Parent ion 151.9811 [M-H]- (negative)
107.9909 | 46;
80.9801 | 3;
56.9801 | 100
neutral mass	152.9884
candidate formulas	C6H3NO2S (-0.5 ppm)
formula	C6H3NO2S
fragments	107.9909 C5H2NS-, 80.9801 C4HS-
neutral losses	CO2 (carbon dioxide) to 107.9909
class	Thiophenes / Thiophene carboxylic acids and derivatives
name	5-cyanothiophene-2-carboxylic acid
smiles	N#Cc1ccc(C(=O)O)s1
instrument	Orbitrap ID-X, MSn scans merged into one pseudo-MS2
collision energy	merged NCE 15/20/40/60
